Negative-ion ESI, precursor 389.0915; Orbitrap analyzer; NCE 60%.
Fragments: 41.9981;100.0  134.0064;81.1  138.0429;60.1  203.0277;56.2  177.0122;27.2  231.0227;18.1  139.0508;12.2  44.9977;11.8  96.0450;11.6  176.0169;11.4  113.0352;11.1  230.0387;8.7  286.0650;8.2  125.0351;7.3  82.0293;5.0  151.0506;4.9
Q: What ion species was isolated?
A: [M+HCOO]-
Q: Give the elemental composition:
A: C16H16N4O3S
Q: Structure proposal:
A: C(=O)(c1ccc2ncsc2c1)N1CCC2(CC1)NC(=O)N(C)C2=O
